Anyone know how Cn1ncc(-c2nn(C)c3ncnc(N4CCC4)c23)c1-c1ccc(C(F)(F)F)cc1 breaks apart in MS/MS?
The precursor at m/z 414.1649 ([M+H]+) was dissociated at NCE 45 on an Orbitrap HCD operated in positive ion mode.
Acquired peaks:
Strong (>30%) | 386.134 [C18H15F3N7+]	186.053
Medium (5-30%) | 414.166 [C20H19F3N7+]
Weak (<5%) | 366.127 [C18H14F2N7+]	228.112	168.062	127.035 [C7H5F2+]
